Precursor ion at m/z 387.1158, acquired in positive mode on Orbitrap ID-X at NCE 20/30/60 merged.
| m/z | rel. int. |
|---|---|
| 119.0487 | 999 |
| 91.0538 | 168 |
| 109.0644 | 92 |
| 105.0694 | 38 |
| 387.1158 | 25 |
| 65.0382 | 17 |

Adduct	[M+H]+
Formula	C23H18N2O2S
Smiles	Cc1ccc(C(=O)CSc2nccn(-c3cccc4ccccc34)c2=O)cc1
